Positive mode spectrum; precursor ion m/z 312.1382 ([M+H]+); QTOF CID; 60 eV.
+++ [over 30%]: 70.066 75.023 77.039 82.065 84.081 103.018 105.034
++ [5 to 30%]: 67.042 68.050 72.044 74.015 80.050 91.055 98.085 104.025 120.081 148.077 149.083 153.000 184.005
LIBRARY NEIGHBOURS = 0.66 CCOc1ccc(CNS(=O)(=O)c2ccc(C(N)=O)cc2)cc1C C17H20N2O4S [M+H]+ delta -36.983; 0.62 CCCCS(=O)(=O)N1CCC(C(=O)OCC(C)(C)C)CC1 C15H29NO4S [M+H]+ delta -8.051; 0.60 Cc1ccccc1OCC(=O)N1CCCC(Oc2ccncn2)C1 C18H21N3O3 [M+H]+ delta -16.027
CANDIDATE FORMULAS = C14H21N3O3S (+1.8 ppm), C12H23F2N3S2 (+2.5 ppm), C9H22ClN7OS (+4.6 ppm), C16H19F2NO3 (-7.6 ppm); 34 CHNOPSFCl formulas within 10 ppm
FORMULA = C14H21N3O3S
PRECURSOR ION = C14H22N3O3S+
NAME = N,N-dimethyl-3-{[(pyrrolidin-2-yl)methyl]sulfamoyl}benzamide
SMILES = CN(C)C(=O)c1cccc(S(=O)(=O)NCC2CCCN2)c1
